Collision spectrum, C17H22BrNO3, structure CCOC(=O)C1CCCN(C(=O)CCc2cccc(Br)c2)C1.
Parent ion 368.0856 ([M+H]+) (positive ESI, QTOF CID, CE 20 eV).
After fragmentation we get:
84.081=13
112.076=34
158.118=79
182.979=3
294.049=21
322.044=41
368.086=100
Collision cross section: 169.5
